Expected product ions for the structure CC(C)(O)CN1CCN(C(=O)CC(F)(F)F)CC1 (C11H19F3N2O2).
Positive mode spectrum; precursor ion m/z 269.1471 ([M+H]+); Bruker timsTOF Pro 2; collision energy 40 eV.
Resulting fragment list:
mz,intensity,formula
70.066,4,C4H8N+
81.071,2,C6H9+
84.069,3,C4H8N2+
91.000,2,C3HF2O+
98.097,24,C6H12N+
111.006,22,C3H2F3O+
140.051,4,
141.140,9,C8H17N2+
154.048,4,C5H7F3NO+
160.057,3,C7H8F2NO+
180.064,100,C7H9F3NO+
208.095,17,C9H13F3NO+
251.137,13,C11H18F3N2O+
Collision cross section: 157.9
